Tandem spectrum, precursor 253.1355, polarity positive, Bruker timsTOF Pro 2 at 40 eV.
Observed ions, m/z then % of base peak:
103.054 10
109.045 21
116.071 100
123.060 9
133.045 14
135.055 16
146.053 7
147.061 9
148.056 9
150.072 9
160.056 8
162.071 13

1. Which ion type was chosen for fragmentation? [M+H]+
2. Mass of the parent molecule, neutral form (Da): 252.1274
3. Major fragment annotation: 133.045 C9H6F+, 116.071 C5H10NO2+, 109.045 C7H6F+
4. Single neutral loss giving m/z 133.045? C4H12N2O2
5. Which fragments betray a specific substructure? 109.045 = fluorobenzyl
6. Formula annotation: C13H17FN2O2
7. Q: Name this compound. 1-[3-(3-fluorophenyl)piperazin-1-yl]-2-methoxyethan-1-one
8. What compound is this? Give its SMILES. COCC(=O)N1CCNC(c2cccc(F)c2)C1
